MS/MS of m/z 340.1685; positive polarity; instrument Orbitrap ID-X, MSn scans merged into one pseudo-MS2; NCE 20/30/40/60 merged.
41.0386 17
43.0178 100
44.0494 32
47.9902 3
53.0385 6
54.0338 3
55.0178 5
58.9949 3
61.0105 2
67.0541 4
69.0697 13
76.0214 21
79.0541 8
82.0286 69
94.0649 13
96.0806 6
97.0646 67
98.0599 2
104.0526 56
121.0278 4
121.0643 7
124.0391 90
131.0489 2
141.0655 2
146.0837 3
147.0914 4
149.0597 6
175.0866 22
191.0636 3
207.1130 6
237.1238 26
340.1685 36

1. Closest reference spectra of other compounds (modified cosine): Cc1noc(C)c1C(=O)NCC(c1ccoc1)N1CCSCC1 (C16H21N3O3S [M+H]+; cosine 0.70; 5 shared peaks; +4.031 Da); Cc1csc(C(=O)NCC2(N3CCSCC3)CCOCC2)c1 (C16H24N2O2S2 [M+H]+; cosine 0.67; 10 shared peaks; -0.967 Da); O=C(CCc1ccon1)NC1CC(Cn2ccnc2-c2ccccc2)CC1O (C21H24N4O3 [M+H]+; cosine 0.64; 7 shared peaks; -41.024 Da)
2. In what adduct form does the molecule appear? [M+H]+
3. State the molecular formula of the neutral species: C16H25N3O3S
4. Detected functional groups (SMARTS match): amide; tertiary amine; thioether
5. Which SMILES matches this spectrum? Cc1noc(C)c1C(=O)NCC1(N2CCSCC2)CCOCC1
